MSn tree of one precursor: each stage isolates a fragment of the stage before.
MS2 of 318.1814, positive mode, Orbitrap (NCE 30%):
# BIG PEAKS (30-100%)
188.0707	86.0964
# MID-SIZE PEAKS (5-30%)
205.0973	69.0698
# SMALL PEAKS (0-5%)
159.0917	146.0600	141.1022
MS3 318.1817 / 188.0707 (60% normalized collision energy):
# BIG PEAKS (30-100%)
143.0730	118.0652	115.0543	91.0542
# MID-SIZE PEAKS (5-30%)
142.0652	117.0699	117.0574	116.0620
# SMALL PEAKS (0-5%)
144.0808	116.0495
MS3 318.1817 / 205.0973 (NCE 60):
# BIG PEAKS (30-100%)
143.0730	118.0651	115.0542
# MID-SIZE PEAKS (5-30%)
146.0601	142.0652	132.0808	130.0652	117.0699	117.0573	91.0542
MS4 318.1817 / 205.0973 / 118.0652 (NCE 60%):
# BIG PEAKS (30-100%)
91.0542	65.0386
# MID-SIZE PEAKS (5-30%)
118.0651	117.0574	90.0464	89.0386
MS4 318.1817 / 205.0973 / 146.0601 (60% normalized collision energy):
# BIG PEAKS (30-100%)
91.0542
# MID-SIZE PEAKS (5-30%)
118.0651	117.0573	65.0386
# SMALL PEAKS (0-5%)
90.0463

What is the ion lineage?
C17H24N3O3+, minus C6H14N2O gives C11H10NO2+
C17H24N3O3+, minus C6H11NO gives C11H13N2O2+, minus C3H5NO2 gives C8H8N+
C17H24N3O3+, minus C6H11NO gives C11H13N2O2+, minus C2H5NO gives C9H8NO+
Which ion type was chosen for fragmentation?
[M+H]+
Best-fit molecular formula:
C17H23N3O3
What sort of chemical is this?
Organic acids and derivatives > Carboxylic acids and derivatives > Amino acids, peptides, and analogues
Which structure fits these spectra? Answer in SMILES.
NC(C(=O)NC(Cc1c[nH]c2ccccc12)C(=O)O)C(C)CC
Identify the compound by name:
isoleucyltryptophan
